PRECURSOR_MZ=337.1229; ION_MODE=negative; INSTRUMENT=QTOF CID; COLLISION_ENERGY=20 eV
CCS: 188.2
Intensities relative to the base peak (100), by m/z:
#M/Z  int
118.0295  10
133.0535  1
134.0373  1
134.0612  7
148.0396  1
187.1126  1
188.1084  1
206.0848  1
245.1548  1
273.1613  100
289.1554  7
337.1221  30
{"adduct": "[M-H]-", "formula": "C16H22N2O4S", "smiles": "C1C(NS(=O)(=O)Cc2noc3ccccc23)C(C)(C)OC1(C)C"}
